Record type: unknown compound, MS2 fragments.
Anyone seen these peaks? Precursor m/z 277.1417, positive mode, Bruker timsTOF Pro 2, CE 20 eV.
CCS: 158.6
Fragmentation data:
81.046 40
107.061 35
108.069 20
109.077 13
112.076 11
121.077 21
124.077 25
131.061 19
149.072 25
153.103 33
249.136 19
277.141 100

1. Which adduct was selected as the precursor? [M+H]+
2. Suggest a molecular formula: C12H16N6O2
3. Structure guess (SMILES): COC1CN(C(=O)Cn2cccn2)CC1c1c[nH]nn1
